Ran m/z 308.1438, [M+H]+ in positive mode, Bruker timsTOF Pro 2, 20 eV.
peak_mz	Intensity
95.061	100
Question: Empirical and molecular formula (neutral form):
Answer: C15H21N3O2S
Question: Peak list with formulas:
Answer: 95.061 C5H7N2+
Question: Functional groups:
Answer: sulfonamide; benzene ring; pyrazole
Question: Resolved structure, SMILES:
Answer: CC(NS(=O)(=O)c1ccc(C(C)(C)C)cc1)c1cc[nH]n1
